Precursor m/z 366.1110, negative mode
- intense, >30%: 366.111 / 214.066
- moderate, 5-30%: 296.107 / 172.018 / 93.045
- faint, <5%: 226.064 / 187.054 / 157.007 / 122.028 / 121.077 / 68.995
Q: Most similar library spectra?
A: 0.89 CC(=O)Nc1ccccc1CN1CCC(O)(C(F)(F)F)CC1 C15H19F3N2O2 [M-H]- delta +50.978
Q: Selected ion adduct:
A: [M-H]-
Q: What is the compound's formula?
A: C14H20F3N3O3S
Q: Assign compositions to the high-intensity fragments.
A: 296.107 C13H18N3O3S-; 214.066 C8H12N3O2S-; 172.018 C5H6N3O2S-; 93.045 C5H5N2-; 68.995 CF3-
Q: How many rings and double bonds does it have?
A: 5
Q: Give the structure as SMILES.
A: CC(C)NS(=O)(=O)c1cccnc1N1CCC(O)(C(F)(F)F)CC1
Q: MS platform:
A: Bruker timsTOF Pro 2
Q: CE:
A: 20/40/60 eV combined
Q: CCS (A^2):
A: 179.7
